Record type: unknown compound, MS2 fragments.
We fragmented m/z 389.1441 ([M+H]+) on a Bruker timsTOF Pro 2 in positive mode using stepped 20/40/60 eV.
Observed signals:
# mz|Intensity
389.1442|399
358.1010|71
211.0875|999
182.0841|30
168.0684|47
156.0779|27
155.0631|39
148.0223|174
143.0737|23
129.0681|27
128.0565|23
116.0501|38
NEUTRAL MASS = 388.1358
PRECURSOR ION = C22H21N4OS+
FRAGMENTS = 358.1010 C21H16N3OS+, 211.0875 C13H11N2O+, 168.0684 C11H8N2+, 148.0223 C8H6NS+
NEUTRAL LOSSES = CH5N (methylamine) to 358.1010
FORMULA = C22H20N4OS
RDBE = 15
GROUPS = amide, benzene ring, pyrazole, thiazole
SMILES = CN(Cc1nc2ccccc2s1)C(=O)c1cc(C2CC2)nn1-c1ccccc1
